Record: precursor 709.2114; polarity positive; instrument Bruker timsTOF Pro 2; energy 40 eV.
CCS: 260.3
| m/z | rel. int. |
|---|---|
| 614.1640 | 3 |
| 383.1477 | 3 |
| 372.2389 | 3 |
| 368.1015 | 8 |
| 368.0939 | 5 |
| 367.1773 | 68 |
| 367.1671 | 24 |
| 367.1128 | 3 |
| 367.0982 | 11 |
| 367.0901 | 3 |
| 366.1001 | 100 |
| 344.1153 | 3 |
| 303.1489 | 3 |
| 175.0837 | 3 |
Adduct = [2M+Na]+
Formula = C16H17N5O2S
Smiles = COc1ccccc1CCNC(=O)c1sc(-c2nnc[nH]2)nc1C
